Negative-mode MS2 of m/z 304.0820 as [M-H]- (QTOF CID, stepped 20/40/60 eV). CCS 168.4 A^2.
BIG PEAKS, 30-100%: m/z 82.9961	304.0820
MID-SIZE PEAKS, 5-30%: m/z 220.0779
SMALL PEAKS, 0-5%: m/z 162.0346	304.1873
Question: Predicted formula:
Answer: C16H16FNO2S
Question: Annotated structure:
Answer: c1(C(=O)NC2(c3cccc(F)c3)CCOCC2)cccs1
